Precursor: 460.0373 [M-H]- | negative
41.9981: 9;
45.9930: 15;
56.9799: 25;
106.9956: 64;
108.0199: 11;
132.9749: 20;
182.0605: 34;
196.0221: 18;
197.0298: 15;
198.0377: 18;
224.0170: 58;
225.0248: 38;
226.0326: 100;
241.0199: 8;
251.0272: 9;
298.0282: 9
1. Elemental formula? C18H15N5O6S2
2. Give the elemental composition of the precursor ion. C18H14N5O6S2-
3. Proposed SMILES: COc1nccnc1NS(=O)(=O)c1ccc(NC(=O)C=Cc2ccc([N+](=O)[O-])s2)cc1
4. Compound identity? Necrosulfonamide
5. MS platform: Orbitrap ID-X
6. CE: 60% (normalized)
